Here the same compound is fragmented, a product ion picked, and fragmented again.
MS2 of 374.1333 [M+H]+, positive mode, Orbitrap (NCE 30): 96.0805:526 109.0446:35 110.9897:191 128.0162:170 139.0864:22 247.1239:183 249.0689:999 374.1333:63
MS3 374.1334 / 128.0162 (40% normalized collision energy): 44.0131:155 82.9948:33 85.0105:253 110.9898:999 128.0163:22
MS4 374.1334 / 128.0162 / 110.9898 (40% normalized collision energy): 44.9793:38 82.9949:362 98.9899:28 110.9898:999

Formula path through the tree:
C19H21FN3O2S+, minus C14H15FN2O gives C5H6NOS+, minus H3N gives C5H3OS+
Formula: C19H20FN3O2S
Smiles: O=C(NC1CC2CC1N(C(=O)NCc1cccc(F)c1)C2)c1cccs1
Name: N-[(3-FLUOROPHENYL)METHYL]-6-(THIOPHENE-2-AMIDO)-2-AZABICYCLO[2.2.1]HEPTANE-2-CARBOXAMIDE
